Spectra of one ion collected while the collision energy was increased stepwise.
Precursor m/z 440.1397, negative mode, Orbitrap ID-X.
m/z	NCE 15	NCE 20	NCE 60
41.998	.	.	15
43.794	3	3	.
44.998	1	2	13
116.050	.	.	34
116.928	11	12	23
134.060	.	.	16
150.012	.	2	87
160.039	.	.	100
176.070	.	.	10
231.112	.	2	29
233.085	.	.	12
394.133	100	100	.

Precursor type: [M+HCOO]-. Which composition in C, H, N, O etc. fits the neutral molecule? C20H21N5O2S. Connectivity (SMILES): O=C(CNC(=O)c1ccccc1)NC1CCN(c2nc3cccnc3s2)CC1.
